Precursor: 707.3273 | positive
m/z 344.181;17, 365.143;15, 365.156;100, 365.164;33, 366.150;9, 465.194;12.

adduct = [2M+Na]+
neutral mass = 342.1692
formula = C18H22N4O3
instrument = Bruker timsTOF Pro 2
collision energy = 20 eV
ccs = 258.5
